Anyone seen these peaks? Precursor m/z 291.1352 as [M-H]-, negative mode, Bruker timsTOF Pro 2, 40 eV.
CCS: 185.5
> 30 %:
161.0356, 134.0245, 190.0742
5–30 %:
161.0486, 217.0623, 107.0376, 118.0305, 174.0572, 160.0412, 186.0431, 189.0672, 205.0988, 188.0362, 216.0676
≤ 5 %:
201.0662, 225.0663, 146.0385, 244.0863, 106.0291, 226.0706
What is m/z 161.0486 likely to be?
C9H7NO2-
Chemical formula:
C15H20N2O4
Structure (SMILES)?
COCCC(=O)Nc1ccc(OC)cc1C(=O)NC1CC1
